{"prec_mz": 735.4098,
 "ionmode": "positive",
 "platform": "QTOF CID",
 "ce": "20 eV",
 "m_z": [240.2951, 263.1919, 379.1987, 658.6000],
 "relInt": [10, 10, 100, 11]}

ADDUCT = [2M+Na]+
FORMULA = C21H28N2O3
FRAGMENTS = 379.1987 C21H28N2NaO3+
